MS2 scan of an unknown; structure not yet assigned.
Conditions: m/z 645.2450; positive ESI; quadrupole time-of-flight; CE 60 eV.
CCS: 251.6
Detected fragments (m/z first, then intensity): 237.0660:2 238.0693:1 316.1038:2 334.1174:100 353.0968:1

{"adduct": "[2M+Na]+", "neutral_mass": "311.1270", "formula": "C17H17N3O3", "rdbe": "11", "smiles": "CC(CO)NC(=O)c1cc(-c2ccco2)nn1-c1ccccc1"}
